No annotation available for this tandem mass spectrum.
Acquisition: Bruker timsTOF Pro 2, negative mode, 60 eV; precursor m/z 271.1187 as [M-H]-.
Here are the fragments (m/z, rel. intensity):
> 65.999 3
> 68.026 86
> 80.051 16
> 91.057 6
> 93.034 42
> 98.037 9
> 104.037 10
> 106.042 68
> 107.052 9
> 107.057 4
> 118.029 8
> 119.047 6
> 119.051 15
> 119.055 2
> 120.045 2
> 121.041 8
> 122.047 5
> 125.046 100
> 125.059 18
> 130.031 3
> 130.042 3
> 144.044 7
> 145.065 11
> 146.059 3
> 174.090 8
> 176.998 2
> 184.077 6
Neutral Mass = 272.1273
Formula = C14H16N4O2
Rdbe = 9
Smiles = CC(C1Cc2ccccc2O1)N(C)C(=O)c1c[nH]nn1
